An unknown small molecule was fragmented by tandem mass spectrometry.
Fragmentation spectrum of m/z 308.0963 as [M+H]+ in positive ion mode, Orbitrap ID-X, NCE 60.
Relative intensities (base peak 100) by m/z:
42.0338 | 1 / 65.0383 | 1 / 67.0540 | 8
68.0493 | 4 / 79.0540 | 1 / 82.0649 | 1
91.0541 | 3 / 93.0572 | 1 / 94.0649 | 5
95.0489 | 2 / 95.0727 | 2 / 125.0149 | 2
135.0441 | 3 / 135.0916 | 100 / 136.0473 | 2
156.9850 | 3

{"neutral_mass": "307.0888", "precursor_ion": "C15H16ClFN3O+", "fragments": "135.0916 C8H11N2+", "formula": "C15H15ClFN3O", "rdbe": "9", "groups": "amide; benzene ring; pyrazole; aryl fluoride; aryl chloride", "smiles": "Cn1nc(CNC(=O)c2c(F)cccc2Cl)cc1C1CC1"}
